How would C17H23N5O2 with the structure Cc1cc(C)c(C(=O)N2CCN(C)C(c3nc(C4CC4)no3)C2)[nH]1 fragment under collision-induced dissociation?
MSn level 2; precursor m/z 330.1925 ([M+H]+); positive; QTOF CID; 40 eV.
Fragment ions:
productMz = [70.0654,94.0652,97.0767,99.0917,122.0601]
y = [0.02,0.06,0.02,0.46,1.00]
ion = ["C4H8N+","C6H8N+","C5H9N2+","C5H11N2+","C7H8NO+"]
